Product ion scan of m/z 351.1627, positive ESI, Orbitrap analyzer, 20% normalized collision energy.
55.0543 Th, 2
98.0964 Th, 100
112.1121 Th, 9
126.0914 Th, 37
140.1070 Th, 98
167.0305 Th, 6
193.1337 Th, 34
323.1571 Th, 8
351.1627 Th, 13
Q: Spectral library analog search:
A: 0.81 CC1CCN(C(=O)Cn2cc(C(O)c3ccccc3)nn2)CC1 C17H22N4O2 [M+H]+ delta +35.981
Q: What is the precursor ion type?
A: [M+H]+
Q: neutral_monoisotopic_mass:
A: 350.1554
Q: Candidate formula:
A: C17H20F2N4O2
Q: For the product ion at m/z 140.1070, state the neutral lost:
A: C9H7F2N3O
Q: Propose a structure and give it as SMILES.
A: CC1CCCCN1C(=O)Cn1cc(COc2cc(F)cc(F)c2)nn1
